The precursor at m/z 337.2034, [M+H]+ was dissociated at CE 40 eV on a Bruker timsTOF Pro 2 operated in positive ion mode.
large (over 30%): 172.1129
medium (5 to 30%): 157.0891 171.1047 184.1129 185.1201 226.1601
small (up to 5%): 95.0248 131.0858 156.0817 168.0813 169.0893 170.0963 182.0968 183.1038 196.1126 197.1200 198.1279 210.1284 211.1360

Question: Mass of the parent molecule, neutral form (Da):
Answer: 336.1950
Question: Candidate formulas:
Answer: C20H24N4O (+3.3 ppm), C12H28N6O3S (+5.2 ppm), C13H21FN10 (+7.9 ppm); 24 CHNOPSFCl formulas within 10 ppm
Question: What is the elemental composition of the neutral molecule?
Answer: C20H24N4O
Question: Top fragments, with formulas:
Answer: 172.1129 C12H14N+, 171.1047 C12H13N+, 157.0891 C11H11N+
Question: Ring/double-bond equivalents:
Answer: 11
Question: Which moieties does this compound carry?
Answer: amide, benzene ring, indole, pyrazole
Question: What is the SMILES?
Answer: Cc1ccc2c(CCNC(=O)c3ccnn3C3CCC3)cn(C)c2c1
